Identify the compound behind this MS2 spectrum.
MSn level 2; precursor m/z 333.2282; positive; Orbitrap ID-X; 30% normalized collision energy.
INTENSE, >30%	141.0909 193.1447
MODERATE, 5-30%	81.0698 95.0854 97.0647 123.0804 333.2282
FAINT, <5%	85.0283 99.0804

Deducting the [M+H]+ adduct from the precursor gives 333.2282 - 1.0073 = 332.2209 Da.
My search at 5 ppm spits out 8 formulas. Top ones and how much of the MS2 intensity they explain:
C18H28N4O2 -0.9 ppm, 100%
C11H28N10S -3.0 ppm, 60%
C11H25FN10O +3.7 ppm, 74%
C15H29FN4O3 -4.4 ppm, 49%
The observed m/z 141.0909 matches C8H13O2+, which is contained in C18H28N4O2 and absent from C11H25FN10O.
On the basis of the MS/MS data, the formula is C18H28N4O2 (-0.9 ppm; 7 rings and double bonds).
Formulas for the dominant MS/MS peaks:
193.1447 C10H17N4+, loss of C8H12O2
141.0909 C8H13O2+, loss of C10H16N4
123.0804 C8H11O+, loss of C10H18N4O
97.0647 C6H9O+, loss of C12H20N4O
95.0854 C7H11+, loss of C11H18N4O2
81.0698 C6H9+, loss of C12H20N4O2
It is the C18H28N4O2 compound drawn as O=C(CCC1CCCCO1)N1CCN(c2cc(C3CC3)[nH]n2)CC1.
